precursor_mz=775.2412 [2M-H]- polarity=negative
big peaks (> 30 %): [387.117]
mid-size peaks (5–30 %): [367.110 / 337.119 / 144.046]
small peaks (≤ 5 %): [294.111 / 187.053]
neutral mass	388.1235
formula	C20H18F2N2O4
precursor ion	C40H35F4N4O8-
groups	amide, methoxy, benzene ring, pyridine
smiles	COc1ccc(CCNC(=O)c2c[nH]c(=O)c3ccccc23)cc1OC(F)F
instrument	Bruker timsTOF Pro 2
collision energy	20/40/60 eV combined
ccs	260.1
